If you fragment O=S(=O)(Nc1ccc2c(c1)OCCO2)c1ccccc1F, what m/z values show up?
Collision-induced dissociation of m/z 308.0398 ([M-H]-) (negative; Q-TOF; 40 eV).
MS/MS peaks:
m/z 280.0084,22(C12H7FNO4S-)  260.0012,18(C12H6NO4S-)  232.0072,100(C11H6NO3S-)  204.0134,10  158.9919,7(C6H4FO2S-)  95.0305,18(C6H4F-)
